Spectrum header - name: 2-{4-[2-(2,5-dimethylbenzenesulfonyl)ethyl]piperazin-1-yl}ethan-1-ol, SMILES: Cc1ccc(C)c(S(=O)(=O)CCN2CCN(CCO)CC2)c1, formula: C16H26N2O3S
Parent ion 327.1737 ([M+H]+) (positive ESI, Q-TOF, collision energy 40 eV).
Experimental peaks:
327.175	35 <C16H27N2O3S+>
240.106	17 <C12H18NO2S+>
157.134	28 <C8H17N2O+>
143.119	100 <C7H15N2O+>
131.119	17 <C6H15N2O+>
128.095	18 <C6H12N2O+>
112.100	20 <C6H12N2+>
100.077	58 <C5H10NO+>
99.093	46 <C5H11N2+>
98.085	25 <C5H10N2+>
97.077	15 <C5H9N2+>
84.082	21 <C5H10N+>
CCS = 177.3
